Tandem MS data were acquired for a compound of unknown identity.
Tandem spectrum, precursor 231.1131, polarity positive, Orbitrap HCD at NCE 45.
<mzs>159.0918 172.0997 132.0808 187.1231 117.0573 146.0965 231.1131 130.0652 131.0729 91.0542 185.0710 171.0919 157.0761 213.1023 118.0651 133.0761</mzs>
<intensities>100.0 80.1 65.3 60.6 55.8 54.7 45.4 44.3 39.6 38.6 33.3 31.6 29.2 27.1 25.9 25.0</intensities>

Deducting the [M+H]+ adduct from the precursor gives 231.1131 - 1.0073 = 230.1058 Da.
We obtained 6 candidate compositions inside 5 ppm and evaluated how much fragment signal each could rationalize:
C5H16ClFN6O 0.0 ppm, 14%
C13H14N2O2 +1.3 ppm, 100%
C6H14N8S -1.7 ppm, 0%
C10H15FN2O3 -3.7 ppm, 5%
The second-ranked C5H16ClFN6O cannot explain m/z 172.0997, whereas C13H14N2O2 assigns it as C11H12N2+.
Fragment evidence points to C13H14N2O2; deviation +1.3 ppm, 8 rings plus double bonds.
Formulas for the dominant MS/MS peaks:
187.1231 C12H15N2+, loss of carbon dioxide (CO2)
185.0710 C11H9N2O+, loss of C2H6O
172.0997 C11H12N2+, loss of C2H3O2
171.0919 C11H11N2+, loss of C2H4O2
159.0918 C10H11N2+, loss of C3H4O2
157.0761 C10H9N2+, loss of C3H6O2 (methyl acetate or propionic acid)
91.0542 C7H7+, loss of C6H8N2O2
Observed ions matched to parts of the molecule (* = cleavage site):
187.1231 *c1cnn(-c2ccc(C)cc2)c1CC
185.0710 *C(=O)c1cnn(-c2ccc(C)cc2)c1*
159.0918 *c1cnn(-c2ccc(C)cc2)c1*
157.0761 *c1cnn(-c2ccc(C)cc2)c1*
Answer: 5-ethyl-1-(4-methylphenyl)-1H-pyrazole-4-carboxylic acid; C13H14N2O2; CCc1c(C(=O)O)cnn1-c1ccc(C)cc1
